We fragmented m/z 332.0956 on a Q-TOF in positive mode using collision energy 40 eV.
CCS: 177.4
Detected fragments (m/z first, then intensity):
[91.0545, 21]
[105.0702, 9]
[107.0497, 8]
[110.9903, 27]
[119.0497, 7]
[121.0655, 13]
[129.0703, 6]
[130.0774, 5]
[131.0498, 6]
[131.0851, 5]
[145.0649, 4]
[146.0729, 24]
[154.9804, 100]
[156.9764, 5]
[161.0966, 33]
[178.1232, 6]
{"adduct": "[M+H]+", "neutral_mass": "331.0878", "precursor_ion": "C17H18NO4S+", "formula": "C17H17NO4S", "smiles": "c1ccc(OC)c(C2(CNC(=O)c3ccc(C(=O)O)s3)CC2)c1"}
